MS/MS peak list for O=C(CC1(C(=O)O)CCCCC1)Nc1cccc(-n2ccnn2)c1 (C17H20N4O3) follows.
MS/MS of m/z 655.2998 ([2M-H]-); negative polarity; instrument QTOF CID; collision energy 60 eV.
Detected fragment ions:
strong (>30%): 159.0675 [C8H7N4-] 167.0712 [C9H11O3-]
medium (5-30%): 281.1290 283.1560 [C16H19N4O-] 309.1352 [C17H17N4O2-] 327.1458 [C17H19N4O3-]
weak (<5%): 131.0609
CCS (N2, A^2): 241.7
